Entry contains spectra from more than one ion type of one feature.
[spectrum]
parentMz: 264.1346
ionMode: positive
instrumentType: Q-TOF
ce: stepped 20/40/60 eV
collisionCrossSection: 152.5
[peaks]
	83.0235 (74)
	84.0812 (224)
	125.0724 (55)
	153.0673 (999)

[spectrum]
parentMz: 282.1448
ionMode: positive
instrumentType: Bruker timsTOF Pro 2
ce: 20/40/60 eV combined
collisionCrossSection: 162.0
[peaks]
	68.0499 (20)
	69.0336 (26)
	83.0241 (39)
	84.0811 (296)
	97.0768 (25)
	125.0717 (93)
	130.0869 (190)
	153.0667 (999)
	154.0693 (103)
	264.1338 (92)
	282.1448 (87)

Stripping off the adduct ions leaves 281.1379 from 264.1346 as [M+H-H2O]+, 281.1375 from 282.1448 as [M+H]+.
{"formula": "C13H19N3O4", "fragments": "from the [M+H-H2O]+ precursor, 153.0673 C7H9N2O2+, 125.0724 C6H9N2O+, 84.0812 C5H10N+, 83.0235 C3H3N2O+", "smiles": "Cc1noc(CCCC(=O)N2CCCCC2C(=O)O)n1"}
